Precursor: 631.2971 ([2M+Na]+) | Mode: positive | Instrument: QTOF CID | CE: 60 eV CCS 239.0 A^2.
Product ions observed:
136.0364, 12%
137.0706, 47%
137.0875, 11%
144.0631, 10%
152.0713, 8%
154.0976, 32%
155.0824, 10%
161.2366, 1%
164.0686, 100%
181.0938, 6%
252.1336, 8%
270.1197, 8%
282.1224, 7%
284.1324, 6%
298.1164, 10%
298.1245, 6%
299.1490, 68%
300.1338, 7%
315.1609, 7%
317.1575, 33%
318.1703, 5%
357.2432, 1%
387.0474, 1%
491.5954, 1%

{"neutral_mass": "304.1535", "precursor_ion": "C30H40N8NaO6+", "fragments": "164.0686 C7H11NNaO2+; 154.0976 C7H12N3O+; 137.0706 C7H9N2O+", "formula": "C15H20N4O3", "rdbe": "8", "groups": "amide; pyrazole", "smiles": "Cc1ocnc1C(=O)NCC1CCCOC1c1cnn(C)c1", "name": "5-methyl-N-{[(2R,3S)-2-(1-methyl-1H-pyrazol-4-yl)oxan-3-yl]methyl}-1,3-oxazole-4-carboxamide"}
